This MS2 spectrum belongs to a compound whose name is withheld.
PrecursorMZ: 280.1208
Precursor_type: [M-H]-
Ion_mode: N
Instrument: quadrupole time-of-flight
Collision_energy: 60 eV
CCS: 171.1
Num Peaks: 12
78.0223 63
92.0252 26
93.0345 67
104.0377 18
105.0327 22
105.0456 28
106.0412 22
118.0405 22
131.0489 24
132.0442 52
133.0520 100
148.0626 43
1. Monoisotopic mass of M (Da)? 281.1277
2. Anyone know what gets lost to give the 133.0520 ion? C9H9NO
3. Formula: C15H15N5O
4. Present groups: benzene ring
5. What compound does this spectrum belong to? N-[(2,3-dihydro-1-benzofuran-2-yl)methyl]-3-methyl-[1,2,4]triazolo[4,3-b]pyridazin-6-amine
6. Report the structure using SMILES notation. Cc1nnc2ccc(NCC3Cc4ccccc4O3)nn12
